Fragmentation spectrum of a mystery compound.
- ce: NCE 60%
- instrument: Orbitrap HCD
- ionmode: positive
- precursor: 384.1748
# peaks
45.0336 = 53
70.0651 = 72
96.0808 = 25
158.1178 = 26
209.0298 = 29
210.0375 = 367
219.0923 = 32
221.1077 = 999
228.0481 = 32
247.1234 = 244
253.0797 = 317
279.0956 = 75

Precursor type [M+H]+; M(neutral) = 384.1748 - 1.0073 = 383.1675 Da.
Tolerance 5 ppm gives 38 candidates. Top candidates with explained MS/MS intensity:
C12H27FN7O2PS +1.7 ppm, 99%
C21H25N3O2S +2.0 ppm, 100%
C11H23F2N9O2S +3.1 ppm, 97%
Result: C21H25N3O2S (+2.0 ppm, RDBE 11). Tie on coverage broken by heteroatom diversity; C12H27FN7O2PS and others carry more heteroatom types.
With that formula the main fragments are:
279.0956 C17H15N2S+, loss of C4H11NO2
253.0797 C15H13N2S+, loss of C6H13NO2
247.1234 C17H15N2+, loss of C4H11NO2S
221.1077 C15H13N2+, loss of C6H13NO2S
219.0923 C15H11N2+, loss of C6H15NO2S
210.0375 C13H8NS+, loss of C8H18N2O2
70.0651 C4H8N+, loss of C17H18N2O2S
45.0336 C2H5O+, loss of C19H21N3OS
The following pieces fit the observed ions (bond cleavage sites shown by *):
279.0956 *CCN(CC*)C1=Nc2ccccc2Sc2ccccc21
210.0375 *C1=Nc2ccccc2Sc2ccccc21
Q: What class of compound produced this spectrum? Dibenzothiazepines
Solution: quetiapine (C21H25N3O2S), SMILES OCCOCCN1CCN(C2=Nc3ccccc3Sc3ccccc32)CC1.
